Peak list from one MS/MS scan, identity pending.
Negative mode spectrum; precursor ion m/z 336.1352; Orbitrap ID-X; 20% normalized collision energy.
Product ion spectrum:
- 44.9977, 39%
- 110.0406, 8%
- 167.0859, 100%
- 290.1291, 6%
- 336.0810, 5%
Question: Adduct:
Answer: [M+HCOO]-
Question: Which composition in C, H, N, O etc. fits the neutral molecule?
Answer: C18H17N3O
Question: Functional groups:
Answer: amide; benzene ring; pyrazole
Question: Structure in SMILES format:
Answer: O=C(Nc1cnn(C)c1)C(c1ccccc1)c1ccccc1
